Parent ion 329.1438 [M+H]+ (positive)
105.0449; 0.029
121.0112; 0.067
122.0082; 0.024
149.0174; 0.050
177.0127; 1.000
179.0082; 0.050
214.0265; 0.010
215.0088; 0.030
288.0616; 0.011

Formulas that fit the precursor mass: C17H20N4OS (+2.3 ppm), C9H24N6O3S2 (+4.2 ppm), C11H22F2N4O3S (-4.7 ppm), C19H18F2N2O (-6.7 ppm); 49 CHNOPSFCl formulas within 10 ppm. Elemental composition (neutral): C17H20N4OS. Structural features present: amide; tertiary amine; piperazine; thiophene; pyrazole; alkyne. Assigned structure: C1CN(C(=O)c2ccc(-c3cc[nH]n3)s2)CCN1C(C)(C)C#C. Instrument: Bruker timsTOF Pro 2. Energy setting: 40 eV. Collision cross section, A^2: 181.9.
